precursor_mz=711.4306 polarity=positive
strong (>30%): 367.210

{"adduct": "[2M+Na]+", "formula": "C19H28N4O2", "precursor_ion": "C38H56N8NaO4+", "instrument": "Bruker timsTOF Pro 2", "collision_energy": "20/40/60 eV combined", "ccs": "256.1"}
